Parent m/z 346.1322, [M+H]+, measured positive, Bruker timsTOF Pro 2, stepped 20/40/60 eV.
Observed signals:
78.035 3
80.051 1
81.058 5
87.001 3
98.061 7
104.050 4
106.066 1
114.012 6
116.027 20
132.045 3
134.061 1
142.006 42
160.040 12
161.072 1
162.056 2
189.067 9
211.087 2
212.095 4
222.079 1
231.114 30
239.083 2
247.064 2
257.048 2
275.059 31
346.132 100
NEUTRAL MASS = 345.1244
PRECURSOR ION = C18H21ClN3O2+
FORMULA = C18H20ClN3O2
GROUPS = amide, benzene ring, pyrrolidine, aryl chloride
SMILES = Cc1c(NC(=O)c2cc(Cl)cn2C)cccc1C(=O)N1CCCC1
NAME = 4-chloro-1-methyl-N-[2-methyl-3-(pyrrolidine-1-carbonyl)phenyl]-1H-pyrrole-2-carboxamide
